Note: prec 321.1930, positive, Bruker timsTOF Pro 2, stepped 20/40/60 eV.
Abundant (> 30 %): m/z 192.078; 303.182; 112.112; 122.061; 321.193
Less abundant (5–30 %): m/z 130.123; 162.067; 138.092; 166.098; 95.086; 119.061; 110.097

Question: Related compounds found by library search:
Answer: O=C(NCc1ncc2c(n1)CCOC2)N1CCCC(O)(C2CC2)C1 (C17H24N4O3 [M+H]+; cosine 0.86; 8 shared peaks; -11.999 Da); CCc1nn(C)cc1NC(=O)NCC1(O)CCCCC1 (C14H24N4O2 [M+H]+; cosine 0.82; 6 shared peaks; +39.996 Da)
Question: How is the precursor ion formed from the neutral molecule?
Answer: [M+H]+
Question: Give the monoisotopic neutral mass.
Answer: 320.1848
Question: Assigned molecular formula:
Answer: C16H24N4O3
Question: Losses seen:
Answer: H2O (water) to 303.182
Question: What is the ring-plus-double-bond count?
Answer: 7
Question: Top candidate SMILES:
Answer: n1cc2c(nc1CNC(=O)N1CCCC1C(C)(C)O)CCOC2
Question: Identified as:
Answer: 2-(2-hydroxypropan-2-yl)-N-({5H,7H,8H-pyrano[4,3-d]pyrimidin-2-yl}methyl)pyrrolidine-1-carboxamide
